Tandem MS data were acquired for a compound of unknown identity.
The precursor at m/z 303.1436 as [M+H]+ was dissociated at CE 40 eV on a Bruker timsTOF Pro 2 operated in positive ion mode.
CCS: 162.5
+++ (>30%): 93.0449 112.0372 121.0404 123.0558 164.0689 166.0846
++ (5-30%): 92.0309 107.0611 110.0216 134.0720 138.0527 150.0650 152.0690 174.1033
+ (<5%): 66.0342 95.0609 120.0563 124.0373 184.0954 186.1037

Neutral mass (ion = [M+H]+): 303.1436 - 1.0073 = 302.1363 Da.
Filtering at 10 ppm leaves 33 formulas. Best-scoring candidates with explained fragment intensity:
C9H19N8O2P -1.8 ppm, 100%
C13H17F3N4O +2.9 ppm, 100%
C15H18N4O3 -5.2 ppm, 100%
C10H18N6O5 +8.1 ppm, 98%
C12H19FN4O4 -9.0 ppm, 100%
Product-ion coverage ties C13H17F3N4O with C15H18N4O3; formula assigned as C13H17F3N4O (+2.9 ppm, RDBE 6).
Taking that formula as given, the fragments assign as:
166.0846 C7H11F3N+, loss of C6H7N3O
164.0689 C7H9F3N+, loss of C6H9N3O
138.0527 C5H7F3N+, loss of C8H11N3O
123.0558 C6H7N2O+, loss of C7H11F3N2
121.0404 C6H5N2O+, loss of C7H13F3N2
112.0372 C3H5F3N+, loss of C10H13N3O
110.0216 C3H3F3N+, loss of C10H15N3O
93.0449 C5H5N2+, loss of C8H13F3N2O
92.0309 C3H4F2N+, loss of C10H14FN3O
Structural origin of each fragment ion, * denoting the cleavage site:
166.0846 *CC1CCN(CC(F)(F)F)C1
164.0689 *CC1CCN(CC(F)(F)F)C1
138.0527 *CCN(C*)CC(F)(F)F
123.0558 *C(=O)c1cnc(C)cn1
Our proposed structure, Cc1cnc(C(=O)NCC2CCN(CC(F)(F)F)C2)cn1, matches the formula C13H17F3N4O.
